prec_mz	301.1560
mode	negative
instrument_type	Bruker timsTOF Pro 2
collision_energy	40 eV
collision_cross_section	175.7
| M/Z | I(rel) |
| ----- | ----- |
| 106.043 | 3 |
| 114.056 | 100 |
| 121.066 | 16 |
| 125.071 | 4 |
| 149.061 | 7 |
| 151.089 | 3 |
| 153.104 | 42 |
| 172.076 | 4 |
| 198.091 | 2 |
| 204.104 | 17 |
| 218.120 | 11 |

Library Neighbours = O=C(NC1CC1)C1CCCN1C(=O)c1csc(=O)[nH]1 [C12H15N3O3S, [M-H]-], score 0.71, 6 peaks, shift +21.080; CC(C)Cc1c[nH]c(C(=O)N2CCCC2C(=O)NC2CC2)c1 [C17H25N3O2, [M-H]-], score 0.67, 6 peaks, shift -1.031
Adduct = [M-H]-
Neutral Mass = 302.1630
Candidate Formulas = C17H22N2O3 (+0.8 ppm), C12H23ClN6O (+3.6 ppm), C11H23N6O2P (+4.2 ppm), C11H24F2N2O5 (-6.8 ppm), C15H19FN6 (-7.4 ppm); 21 CHNOPSFCl formulas within 10 ppm
Formula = C17H22N2O3
Fragments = 204.104 C12H14NO2-; 153.104 C8H13N2O-; 121.066 C8H9O-
Smiles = CCc1ccc(O)c(C(=O)N2CCCC2C(=O)NC2CC2)c1
